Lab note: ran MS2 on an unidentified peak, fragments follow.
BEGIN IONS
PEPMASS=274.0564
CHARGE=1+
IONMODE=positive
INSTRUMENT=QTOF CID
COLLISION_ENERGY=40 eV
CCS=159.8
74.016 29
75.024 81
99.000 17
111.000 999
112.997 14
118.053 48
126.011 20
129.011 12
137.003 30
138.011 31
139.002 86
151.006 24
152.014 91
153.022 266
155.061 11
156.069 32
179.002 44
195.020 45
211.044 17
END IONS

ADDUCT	[M+H]+
NEUTRAL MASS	273.0480
PRECURSOR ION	C11H11ClF2N3O+
FRAGMENTS	195.020 C8H6ClN3O+; 179.002 C8H4ClN2O+; 153.022 C7H6ClN2+; 111.000 C6H4Cl+
FORMULA	C11H10ClF2N3O
RDBE	7
GROUPS	benzene ring, aryl chloride
SMILES	CC(F)(F)CNc1nnc(-c2cccc(Cl)c2)o1
